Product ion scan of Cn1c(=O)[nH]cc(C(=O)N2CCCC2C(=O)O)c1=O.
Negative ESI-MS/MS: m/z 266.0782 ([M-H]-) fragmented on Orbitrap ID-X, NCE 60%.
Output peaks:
+++ > 30 %: 41.998 [CNO-] 114.055 [C5H8NO2-]
++ 5–30 %: 55.030 125.035 [C5H5N2O2-]
+ ≤ 5 %: 65.998 [C3NO-] 66.034 [C4H4N-] 151.087 222.088 [C10H12N3O3-]
